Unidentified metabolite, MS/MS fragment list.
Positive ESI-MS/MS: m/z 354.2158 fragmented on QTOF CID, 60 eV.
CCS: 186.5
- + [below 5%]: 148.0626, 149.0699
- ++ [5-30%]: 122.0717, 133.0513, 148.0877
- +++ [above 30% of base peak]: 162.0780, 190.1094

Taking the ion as [M+H]+, the neutral mass is 354.2158 - 1.0073 = 353.2085 Da.
For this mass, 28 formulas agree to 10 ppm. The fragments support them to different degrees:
C17H23N9 +2.5 ppm, 100%
C16H28ClN7 -2.7 ppm, 100%
C16H27N5O4 +6.3 ppm, 100%
Result: C17H23N9 (+2.5 ppm, RDBE 11). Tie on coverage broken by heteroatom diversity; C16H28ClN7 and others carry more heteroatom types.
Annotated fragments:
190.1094 C9H12N5+, loss of C8H12N4
162.0780 C7H8N5+, loss of C10H16N4
148.0877 C8H10N3+, loss of C9H14N6
133.0513 C6H5N4+, loss of C11H19N5
122.0717 C6H8N3+, loss of C11H16N6
Likely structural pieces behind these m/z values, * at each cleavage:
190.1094 *CCCNc1ncnc2c1cnn2C
162.0780 *CNc1ncnc2c1cnn2C
148.0877 *CCN(CC*)c1ncccn1
133.0513 *c1ncnc2c1cnn2C
Best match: Cn1ncc2c(NCCCN3CCN(c4ncccn4)CC3)ncnc21 [C17H23N9]
